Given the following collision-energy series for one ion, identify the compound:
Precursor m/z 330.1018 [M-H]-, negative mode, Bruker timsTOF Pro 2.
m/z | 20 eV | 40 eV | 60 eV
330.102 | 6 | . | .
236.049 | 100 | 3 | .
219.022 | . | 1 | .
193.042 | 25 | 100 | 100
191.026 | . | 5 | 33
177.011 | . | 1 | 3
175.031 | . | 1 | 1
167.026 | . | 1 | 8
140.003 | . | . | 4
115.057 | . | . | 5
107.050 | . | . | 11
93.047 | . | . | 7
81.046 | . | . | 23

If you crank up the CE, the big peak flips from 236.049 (C12H11ClNO2-) to 193.042 (C11H10ClO-).
Propose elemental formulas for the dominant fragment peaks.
236.049 C12H11ClNO2-; 193.042 C11H10ClO-; 191.026 C11H8ClO-; 107.050 C7H7O-; 81.046 C4H5N2-
Q: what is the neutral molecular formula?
C17H18ClN3O2
2D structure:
c1nc(CNC(=O)C2CC23CCOc2ccc(Cl)cc23)c(C)[nH]1
